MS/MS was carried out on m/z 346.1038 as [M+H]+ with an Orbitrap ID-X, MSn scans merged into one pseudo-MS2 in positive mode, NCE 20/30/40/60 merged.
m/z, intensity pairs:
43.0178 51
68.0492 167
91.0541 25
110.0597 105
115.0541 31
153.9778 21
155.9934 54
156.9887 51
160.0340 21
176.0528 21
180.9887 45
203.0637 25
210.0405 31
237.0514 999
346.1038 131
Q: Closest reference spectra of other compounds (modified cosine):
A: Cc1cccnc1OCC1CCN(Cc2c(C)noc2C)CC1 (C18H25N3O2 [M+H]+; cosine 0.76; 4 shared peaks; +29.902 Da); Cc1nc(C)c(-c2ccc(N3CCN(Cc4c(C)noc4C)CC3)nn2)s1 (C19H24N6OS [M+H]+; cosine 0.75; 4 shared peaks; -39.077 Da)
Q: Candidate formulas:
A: C15H21FNO3PS (+0.4 ppm), C17H19N3OS2 (-1.2 ppm), C19H14F3NO2 (-3.3 ppm), C12H19F3NO5P (+3.6 ppm); 38 CHNOPSFCl formulas within 5 ppm
Q: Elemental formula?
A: C17H19N3OS2
Q: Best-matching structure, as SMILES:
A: Cc1noc(C)c1CSc1ncnc2sc3c(c12)CCCCC3
